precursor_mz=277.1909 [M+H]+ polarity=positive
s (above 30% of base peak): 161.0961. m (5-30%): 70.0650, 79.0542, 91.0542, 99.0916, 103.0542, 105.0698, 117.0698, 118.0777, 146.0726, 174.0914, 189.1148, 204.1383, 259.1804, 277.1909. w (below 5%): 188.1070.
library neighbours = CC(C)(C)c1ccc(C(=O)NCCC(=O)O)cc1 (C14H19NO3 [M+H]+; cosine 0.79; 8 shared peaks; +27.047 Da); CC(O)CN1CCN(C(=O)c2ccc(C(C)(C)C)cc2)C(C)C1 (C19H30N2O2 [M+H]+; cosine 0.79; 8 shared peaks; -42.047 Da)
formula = C16H24N2O2
fragments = 259.1804 C16H23N2O+, 204.1383 C13H18NO+, 161.0961 C11H13O+, 118.0777 C9H10+, 99.0916 C5H11N2+
neutral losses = H2O (water) to 259.1804
rdbe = 6
smiles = CC(C)(C)c1ccc(C(=O)N2CCNCC(O)C2)cc1
instrument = Orbitrap ID-X, MSn scans merged into one pseudo-MS2
collision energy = stepped or merged NCE 20/30/40/60
